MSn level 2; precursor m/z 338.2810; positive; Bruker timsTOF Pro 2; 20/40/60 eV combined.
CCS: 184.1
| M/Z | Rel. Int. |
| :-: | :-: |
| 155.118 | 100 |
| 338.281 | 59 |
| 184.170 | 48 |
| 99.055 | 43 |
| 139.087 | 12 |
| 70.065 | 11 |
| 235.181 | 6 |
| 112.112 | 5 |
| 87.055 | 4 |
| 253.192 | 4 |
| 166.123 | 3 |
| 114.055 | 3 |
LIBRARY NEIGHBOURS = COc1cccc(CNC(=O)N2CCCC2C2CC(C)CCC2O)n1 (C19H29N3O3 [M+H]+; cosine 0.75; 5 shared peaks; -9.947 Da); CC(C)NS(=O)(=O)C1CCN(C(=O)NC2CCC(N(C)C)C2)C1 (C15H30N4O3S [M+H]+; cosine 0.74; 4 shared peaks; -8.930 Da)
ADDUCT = [M+H]+
NEUTRAL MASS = 337.2729
FORMULA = C19H35N3O2
FRAGMENTS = 184.170 C11H22NO+, 155.118 C8H15N2O+, 99.055 C4H7N2O+
DIAGNOSTIC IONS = 70.065 = pyrrolinium (proline/pyrrolidine immonium)
GROUPS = alcohol, tertiary amine, urea, pyrrolidine
SMILES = CC1CCCN1CCNC(=O)N1CCCC1C1CCCCC1(C)O
